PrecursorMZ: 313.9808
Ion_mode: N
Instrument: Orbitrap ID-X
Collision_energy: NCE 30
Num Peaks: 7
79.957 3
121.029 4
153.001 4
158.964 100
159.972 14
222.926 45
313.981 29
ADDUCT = [M-H]-
PRECURSOR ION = C13H10Cl2NO2S-
FRAGMENTS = 222.926 C6H3Cl2NO2S-; 159.972 C6H4Cl2N-; 158.964 C6H3Cl2N-; 153.001 C7H5O2S-
FORMULA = C13H11Cl2NO2S
RDBE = 8
SMILES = Clc1ccc(NS(=O)(=O)Cc2ccccc2)c(Cl)c1
NAME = N-(2,4-dichlorophenyl)-1-phenylmethanesulfonamide
